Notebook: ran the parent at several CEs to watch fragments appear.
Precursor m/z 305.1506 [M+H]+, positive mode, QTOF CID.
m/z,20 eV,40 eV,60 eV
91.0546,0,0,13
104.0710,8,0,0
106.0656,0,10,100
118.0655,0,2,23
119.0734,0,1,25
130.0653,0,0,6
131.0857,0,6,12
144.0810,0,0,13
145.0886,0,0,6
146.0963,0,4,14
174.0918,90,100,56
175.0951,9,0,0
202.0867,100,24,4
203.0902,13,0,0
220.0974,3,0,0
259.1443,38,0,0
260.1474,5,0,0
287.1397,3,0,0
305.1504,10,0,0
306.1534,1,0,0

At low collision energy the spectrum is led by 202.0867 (C12H12NO2+); at high energy, 106.0656 (C7H8N+) takes over.
Product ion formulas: 259.1443 C15H19N2O2+, 202.0867 C12H12NO2+, 174.0918 C11H12NO+, 146.0963 C10H12N+, 144.0810 C10H10N+, 131.0857 C10H11+, 119.0734 C8H9N+, 118.0655 C8H8N+. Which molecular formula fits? C16H20N2O4. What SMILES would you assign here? CCC(NC(=O)Cc1ccc(N2CCCC2=O)cc1)C(=O)O.
